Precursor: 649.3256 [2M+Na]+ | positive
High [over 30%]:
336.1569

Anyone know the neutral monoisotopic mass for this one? 313.1678. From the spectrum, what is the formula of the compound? C19H23NO3. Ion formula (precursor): C38H46N2NaO6+. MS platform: Bruker timsTOF Pro 2. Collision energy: 40 eV. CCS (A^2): 241.5.
